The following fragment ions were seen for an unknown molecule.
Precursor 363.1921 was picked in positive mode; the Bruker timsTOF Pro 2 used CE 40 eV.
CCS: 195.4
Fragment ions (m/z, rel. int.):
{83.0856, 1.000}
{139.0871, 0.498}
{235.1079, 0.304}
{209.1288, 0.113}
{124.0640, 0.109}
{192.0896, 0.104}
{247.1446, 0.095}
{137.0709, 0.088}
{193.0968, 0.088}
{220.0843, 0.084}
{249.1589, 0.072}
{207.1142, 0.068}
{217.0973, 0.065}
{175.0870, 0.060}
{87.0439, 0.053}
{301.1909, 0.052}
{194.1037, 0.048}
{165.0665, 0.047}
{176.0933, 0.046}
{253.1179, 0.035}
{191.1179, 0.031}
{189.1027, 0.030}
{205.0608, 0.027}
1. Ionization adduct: [M+H]+
2. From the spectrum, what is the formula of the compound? C19H26N2O5
3. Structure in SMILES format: COc1ccc(NC(=O)C(C)(C)C(=O)O)cc1NC(=O)C1CCCCC1
